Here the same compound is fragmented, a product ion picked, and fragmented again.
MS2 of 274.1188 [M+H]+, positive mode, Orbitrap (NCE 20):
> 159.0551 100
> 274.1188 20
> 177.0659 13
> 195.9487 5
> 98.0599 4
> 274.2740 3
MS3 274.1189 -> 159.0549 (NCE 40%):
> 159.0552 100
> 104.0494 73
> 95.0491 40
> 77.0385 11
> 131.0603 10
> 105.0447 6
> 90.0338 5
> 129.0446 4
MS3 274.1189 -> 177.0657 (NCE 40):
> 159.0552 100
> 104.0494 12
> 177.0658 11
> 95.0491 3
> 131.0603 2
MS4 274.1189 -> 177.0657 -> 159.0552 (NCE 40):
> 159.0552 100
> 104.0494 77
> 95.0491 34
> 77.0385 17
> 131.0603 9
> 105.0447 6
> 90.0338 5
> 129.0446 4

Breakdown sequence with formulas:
C14H16N3O3+ -(C5H9NO2)-> C9H7N2O+
1. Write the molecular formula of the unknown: C14H15N3O3
2. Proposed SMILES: Cn1nc(C(=O)N2CCC(C(=O)O)C2)c2ccccc21
